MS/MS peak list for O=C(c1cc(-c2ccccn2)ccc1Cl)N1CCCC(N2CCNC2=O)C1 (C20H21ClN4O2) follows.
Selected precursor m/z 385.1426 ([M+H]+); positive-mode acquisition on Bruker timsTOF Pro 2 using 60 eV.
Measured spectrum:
    188.027 100%
    153.058 14%
    216.022 12%
